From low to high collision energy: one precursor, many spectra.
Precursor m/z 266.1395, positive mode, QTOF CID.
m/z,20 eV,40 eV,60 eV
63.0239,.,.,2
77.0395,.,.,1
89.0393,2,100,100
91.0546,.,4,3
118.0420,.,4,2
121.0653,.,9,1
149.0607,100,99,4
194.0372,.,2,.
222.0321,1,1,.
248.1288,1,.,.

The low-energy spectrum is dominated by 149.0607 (C9H9O2+), the high-energy spectrum by 89.0393 (C7H5+).
Question: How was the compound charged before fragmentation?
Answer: [M+H]+
Question: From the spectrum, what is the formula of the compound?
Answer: C14H19NO4
Question: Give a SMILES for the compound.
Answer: CCN(CCC(=O)O)C(=O)c1ccc(COC)cc1
